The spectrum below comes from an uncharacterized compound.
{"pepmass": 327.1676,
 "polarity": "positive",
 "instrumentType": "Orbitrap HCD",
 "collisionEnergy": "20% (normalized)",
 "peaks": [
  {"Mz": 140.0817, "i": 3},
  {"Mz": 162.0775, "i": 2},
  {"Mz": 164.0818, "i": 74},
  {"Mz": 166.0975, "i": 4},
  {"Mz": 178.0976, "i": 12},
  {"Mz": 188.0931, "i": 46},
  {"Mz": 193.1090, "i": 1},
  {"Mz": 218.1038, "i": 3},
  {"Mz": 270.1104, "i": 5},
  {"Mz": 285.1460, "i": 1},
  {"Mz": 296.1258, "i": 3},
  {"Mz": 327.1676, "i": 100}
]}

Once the [M+H]+ adduct is accounted for, M = 327.1676 - 1.0073 = 326.1603 Da.
Entry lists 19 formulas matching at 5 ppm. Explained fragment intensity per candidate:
C15H18N8O -0.1 ppm, 100%
C12H19FN8O2 -3.6 ppm, 96%
C14H22N4O5 +4.0 ppm, 64%
C14H22F4N2O2 -4.3 ppm, 33%
best_formula=C15H18N8O ppm_error=-0.1 rdbe=11
Explaining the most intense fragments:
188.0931 C9H10N5+, loss of C6H9N3O
178.0976 C9H12N3O+, loss of C6H7N5
166.0975 C8H12N3O+, loss of C7H7N5
164.0818 C8H10N3O+, loss of C7H9N5
140.0817 C6H10N3O+, loss of C9H9N5
Spectrum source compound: Cc1nnc2ccc(N3CC(N(C)c4nccn(C)c4=O)C3)nn12, C15H18N8O.
